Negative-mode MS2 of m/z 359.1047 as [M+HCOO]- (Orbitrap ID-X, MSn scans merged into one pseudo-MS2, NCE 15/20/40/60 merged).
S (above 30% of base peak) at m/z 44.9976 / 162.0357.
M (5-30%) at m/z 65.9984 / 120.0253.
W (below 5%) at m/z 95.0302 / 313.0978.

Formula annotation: C17H15FN2O3
2D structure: C(NC(=O)c1cc(C)oc1C)c1cc(-c2ccc(F)cc2)on1
